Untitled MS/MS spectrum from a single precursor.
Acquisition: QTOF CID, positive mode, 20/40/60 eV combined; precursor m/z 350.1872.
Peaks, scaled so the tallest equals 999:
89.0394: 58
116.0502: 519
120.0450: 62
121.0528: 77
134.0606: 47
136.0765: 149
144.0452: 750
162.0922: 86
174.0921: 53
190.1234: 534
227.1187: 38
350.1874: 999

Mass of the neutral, [M+H]+ basis: 350.1872 - 1.0073 = 349.1799 Da
How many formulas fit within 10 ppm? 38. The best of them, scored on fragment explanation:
C18H24FN3O3 -0.7 ppm, 100%
C21H23N3O2 +2.6 ppm, 100%
C14H20FN9O +7.0 ppm, 100%
C18H27N3O2S -7.1 ppm, 100%
Coverage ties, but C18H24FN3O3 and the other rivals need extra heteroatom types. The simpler C21H23N3O2 is right (+2.6 ppm; RDBE 12).
Consistent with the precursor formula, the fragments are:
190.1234 C12H16NO+, loss of C9H8N2O
162.0922 C10H12NO+, loss of C11H12N2O
144.0452 C9H6NO+, loss of C12H18N2O
136.0765 C8H10NO+, loss of C13H14N2O
121.0528 C7H7NO+, loss of C14H17N2O
120.0450 C7H6NO+, loss of C14H18N2O
116.0502 C8H6N+, loss of C13H18N2O2
Explained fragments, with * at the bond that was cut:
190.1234 *C1CCN(c2ccccc2OC)CC1
144.0452 *C(=O)c1cccc2cc[nH]c12
121.0528 *N(*)c1ccccc1OC
120.0450 *N(*)c1ccccc1OC
Correct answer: COc1ccccc1N1CCC(NC(=O)c2cccc3cc[nH]c23)CC1 with formula C21H23N3O2
